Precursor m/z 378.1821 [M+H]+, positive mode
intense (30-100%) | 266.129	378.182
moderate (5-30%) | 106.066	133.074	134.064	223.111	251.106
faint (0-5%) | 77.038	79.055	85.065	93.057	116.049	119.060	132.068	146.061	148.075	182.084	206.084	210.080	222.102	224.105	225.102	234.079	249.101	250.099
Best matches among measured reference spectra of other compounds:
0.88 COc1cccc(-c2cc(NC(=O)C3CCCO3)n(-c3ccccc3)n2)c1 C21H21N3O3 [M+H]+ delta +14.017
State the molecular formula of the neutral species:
C22H23N3O3
Major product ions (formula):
266.129 C16H16N3O+; 225.102 C14H13N2O+; 222.102 C14H12N3+
Assigned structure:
COc1cccc(-c2cc(NC(=O)C3CCOCC3)n(-c3ccccc3)n2)c1
Instrument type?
Bruker timsTOF Pro 2
Energy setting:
stepped 20/40/60 eV
CCS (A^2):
198.8
